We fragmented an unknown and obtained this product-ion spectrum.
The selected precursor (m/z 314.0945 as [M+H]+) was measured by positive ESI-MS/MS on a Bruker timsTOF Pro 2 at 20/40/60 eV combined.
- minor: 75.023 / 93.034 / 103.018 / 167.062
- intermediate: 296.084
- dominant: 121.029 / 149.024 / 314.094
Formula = C16H12FN3O3
Smiles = Cn1c(NC(=O)c2cccc(C(=O)O)c2)nc2cc(F)ccc21
